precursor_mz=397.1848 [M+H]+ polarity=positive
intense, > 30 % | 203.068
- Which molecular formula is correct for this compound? C22H22F2N4O
- Which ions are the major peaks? 203.068 C13H9F2+
- Putative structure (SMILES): Fc1ccc(C(c2ccc(F)cc2)N2CCN(c3nnc(C4CC4)o3)CC2)cc1
- Name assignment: 1-[bis(4-fluorophenyl)methyl]-4-(5-cyclopropyl-1,3,4-oxadiazol-2-yl)piperazine
- MS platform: Bruker timsTOF Pro 2
- Collision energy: 20 eV
- Collision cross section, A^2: 203.3
